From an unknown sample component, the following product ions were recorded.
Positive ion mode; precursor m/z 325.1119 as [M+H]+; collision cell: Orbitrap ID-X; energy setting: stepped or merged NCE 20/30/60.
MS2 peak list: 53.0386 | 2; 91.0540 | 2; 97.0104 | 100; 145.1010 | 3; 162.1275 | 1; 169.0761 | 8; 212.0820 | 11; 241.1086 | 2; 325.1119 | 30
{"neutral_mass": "324.1045", "precursor_ion": "C17H17N4OS+", "fragments": "212.0820 C12H10N3O+; 169.0761 C11H9N2+; 97.0104 C5H5S+", "formula": "C17H16N4OS", "rdbe": "12", "groups": "urea, pyridine, thiophene", "smiles": "O=C(NCc1cccs1)NCc1cccnc1-c1cccnc1"}
